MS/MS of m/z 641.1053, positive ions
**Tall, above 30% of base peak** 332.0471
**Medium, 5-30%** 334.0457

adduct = [2M+Na]+
formula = C16H11N3O2S
instrument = Bruker timsTOF Pro 2
collision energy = stepped 20/40/60 eV
ccs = 250.8
